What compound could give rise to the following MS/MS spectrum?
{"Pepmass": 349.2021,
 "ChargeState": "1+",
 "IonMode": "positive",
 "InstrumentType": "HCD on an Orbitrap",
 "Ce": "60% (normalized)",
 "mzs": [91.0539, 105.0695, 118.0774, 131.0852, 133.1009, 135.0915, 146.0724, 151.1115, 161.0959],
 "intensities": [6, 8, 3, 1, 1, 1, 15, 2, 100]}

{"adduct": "[M+H]+", "formula": "C21H24N4O", "smiles": "Cc1ccc(-c2nc(N)n(C(=O)c3ccc(C(C)(C)C)cc3)n2)cc1C", "name": "1-(4-tert-butylbenzoyl)-3-(3,4-dimethylphenyl)-1H-1,2,4-triazol-5-amine"}
